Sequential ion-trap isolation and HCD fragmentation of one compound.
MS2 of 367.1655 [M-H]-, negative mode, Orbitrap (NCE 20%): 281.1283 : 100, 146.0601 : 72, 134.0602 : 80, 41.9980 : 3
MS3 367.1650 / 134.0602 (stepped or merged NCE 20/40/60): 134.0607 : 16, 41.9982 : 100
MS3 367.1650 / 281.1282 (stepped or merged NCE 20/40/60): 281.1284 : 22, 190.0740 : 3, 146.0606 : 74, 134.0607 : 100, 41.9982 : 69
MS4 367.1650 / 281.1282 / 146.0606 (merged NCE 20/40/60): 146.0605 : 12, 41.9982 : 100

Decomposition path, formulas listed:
C21H23N2O4-, minus C13H15NO3 gives C8H8NO-
C21H23N2O4-, minus C4H6O2 gives C17H17N2O2-, minus C8H9NO gives C9H8NO-
formula: C21H24N2O4
smiles: COC(=O)CCNC(=O)C(Cc1ccccc1)NC(=O)c1ccc(C)cc1
